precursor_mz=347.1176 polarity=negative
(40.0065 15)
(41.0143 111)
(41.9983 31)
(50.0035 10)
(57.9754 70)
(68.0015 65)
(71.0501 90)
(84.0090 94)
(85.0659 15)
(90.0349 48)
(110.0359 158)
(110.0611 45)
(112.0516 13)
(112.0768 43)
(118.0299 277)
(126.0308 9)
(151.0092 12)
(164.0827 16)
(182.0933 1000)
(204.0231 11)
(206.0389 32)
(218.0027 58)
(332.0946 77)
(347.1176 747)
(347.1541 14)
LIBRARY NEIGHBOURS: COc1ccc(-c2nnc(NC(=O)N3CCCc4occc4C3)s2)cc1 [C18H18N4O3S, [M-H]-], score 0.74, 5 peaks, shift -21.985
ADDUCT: [M-H]-
FORMULA: C16H20N4O3S
FRAGMENTS: 332.0946 C15H16N4O3S-, 218.0027 C9H4N3O2S-, 112.0768 C6H10NO-, 110.0611 C6H8NO-, 84.0090 C3H2NO2-, 71.0501 C4H7O-, 68.0015 C2N2O-, 41.0143 CHN2-
SMILES: COc1ccc(-c2nnc(NC(=O)N3CC(O)C(C)(C)C3)s2)cc1
INSTRUMENT: Orbitrap ID-X, MSn scans merged into one pseudo-MS2
COLLISION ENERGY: stepped or merged NCE 20/40/45/60
